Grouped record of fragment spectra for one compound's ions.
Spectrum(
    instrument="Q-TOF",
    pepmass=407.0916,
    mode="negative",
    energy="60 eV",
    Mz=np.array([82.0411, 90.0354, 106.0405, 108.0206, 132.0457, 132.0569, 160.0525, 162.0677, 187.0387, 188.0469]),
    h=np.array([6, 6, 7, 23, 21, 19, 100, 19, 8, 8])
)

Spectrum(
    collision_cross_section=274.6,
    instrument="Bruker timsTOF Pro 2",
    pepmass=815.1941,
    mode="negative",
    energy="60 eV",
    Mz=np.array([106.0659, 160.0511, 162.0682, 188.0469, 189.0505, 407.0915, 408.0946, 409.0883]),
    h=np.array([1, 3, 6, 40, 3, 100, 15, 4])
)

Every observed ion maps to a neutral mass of 408.0989 from 407.0916 as [M-H]-, 408.1007 from 815.1941 as [2M-H]-.
So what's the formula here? C21H17ClN4O3
MS2 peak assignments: from the [M-H]- precursor, 188.0469 C9H6N3O2-, 162.0677 C8H8N3O-, 160.0525 C8H6N3O-, 132.0569 C7H6N3-, 132.0457 C8H6NO-
What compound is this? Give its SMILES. Cc1[nH]c2ccnn2c(=O)c1CC(=O)Nc1ccc(Oc2ccccc2Cl)cc1
